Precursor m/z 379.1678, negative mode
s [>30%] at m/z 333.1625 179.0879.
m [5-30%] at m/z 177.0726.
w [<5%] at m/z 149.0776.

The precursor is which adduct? [M+HCOO]-. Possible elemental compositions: C18H23FN2O3 (+1.0 ppm), C20H27ClO2 (-1.1 ppm), C8H21F3N8O3 (+2.2 ppm), C18H26N2O2S (-5.7 ppm), C18H23F5 (-7.2 ppm); 38 CHNOPSFCl formulas within 10 ppm. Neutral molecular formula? C18H23FN2O3. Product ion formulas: 333.1625 C18H22FN2O3-; 179.0879 C11H12FO-; 177.0726 C11H10FO-; 149.0776 C10H10F-. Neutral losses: CH2O2 (formic acid from the adduct) to 333.1625. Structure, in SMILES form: CN1CC(C(=O)NCC2(c3cccc(F)c3)CCOCC2)CC1=O. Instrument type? Bruker timsTOF Pro 2. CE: stepped 20/40/60 eV. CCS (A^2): 189.0.
